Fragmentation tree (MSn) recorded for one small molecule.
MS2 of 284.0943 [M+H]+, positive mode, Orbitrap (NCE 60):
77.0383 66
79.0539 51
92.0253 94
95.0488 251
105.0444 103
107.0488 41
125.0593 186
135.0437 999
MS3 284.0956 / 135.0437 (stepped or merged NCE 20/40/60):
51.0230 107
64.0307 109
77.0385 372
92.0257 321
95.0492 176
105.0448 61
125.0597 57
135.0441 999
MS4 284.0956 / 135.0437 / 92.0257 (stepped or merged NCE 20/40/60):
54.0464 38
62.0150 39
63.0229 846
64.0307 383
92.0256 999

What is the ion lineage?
C13H18NO4S+, minus C5H11NO2S gives C8H7O2+, minus C2H3O gives C6H4O+
Q: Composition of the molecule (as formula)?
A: C13H17NO4S
Q: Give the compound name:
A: 2-[(4-methoxyphenyl)formamido]-4-(methylsulfanyl)butanoic acid
Q: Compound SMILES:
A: COc1ccc(C(=O)NC(CCSC)C(=O)O)cc1
